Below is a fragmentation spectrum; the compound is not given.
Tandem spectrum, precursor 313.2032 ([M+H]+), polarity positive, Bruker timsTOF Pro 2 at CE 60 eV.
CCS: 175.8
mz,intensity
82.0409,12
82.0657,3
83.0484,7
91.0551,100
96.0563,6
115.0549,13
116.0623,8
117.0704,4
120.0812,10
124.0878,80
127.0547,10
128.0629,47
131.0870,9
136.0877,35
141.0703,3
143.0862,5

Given [M+H]+, one obtains M = 313.2032 - 1.0073 = 312.1959 Da.
10 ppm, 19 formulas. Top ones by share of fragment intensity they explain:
C15H25FN4O2 -0.7 ppm, 91%
C18H24N4O +2.9 ppm, 100%
C11H21FN10 +7.9 ppm, 96%
The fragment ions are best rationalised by C18H24N4O (delta +2.9 ppm, RDBE 9).
Reading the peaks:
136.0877 C7H10N3+, loss of C11H15NO
128.0629 C10H8+, loss of C8H17N4O
124.0878 C6H10N3+, loss of C12H15NO
115.0549 C9H7+, loss of C9H18N4O
91.0551 C7H7+, loss of C11H18N4O; benzyl/tropylium
Structural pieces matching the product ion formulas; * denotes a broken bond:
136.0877 *Cc1nnc2n1CCCC2
124.0878 *c1nnc2n1CCCC2
91.0551 *C(*)c1ccccc1
Verdict: c1ccc(C(NCc2nnc3n2CCCC3)C2CCOC2)cc1 (formula C18H24N4O).
